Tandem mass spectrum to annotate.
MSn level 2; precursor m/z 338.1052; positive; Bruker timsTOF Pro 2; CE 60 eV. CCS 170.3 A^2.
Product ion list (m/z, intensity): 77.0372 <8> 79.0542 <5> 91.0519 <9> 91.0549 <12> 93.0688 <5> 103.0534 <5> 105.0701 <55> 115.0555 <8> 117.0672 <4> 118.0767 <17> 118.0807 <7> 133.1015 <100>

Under [M+Na]+, neutral M equals 338.1052 - 22.9892 = 315.1160 Da.
Formula: C15H17N5OS, +1.9 ppm, RDBE 10 (one of 43 candidates at 10 ppm).
Here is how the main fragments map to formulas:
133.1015 C10H13+, loss of C5H4N5NaOS
118.0767 C9H10+, loss of C6H7N5NaOS
105.0701 C8H9+, loss of C7H8N5NaOS
103.0534 C8H7+, loss of C7H10N5NaOS
91.0549 C7H7+, loss of C8H10N5NaOS; benzyl/tropylium
Explained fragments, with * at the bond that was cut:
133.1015 *Cc1c(C)cc(C)cc1C
118.0767 *c1c(C)cc(C)cc1C
The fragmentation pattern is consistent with Cc1cc(C)c(CSc2nnc(Cn3cncn3)o2)c(C)c1, formula C15H17N5OS.
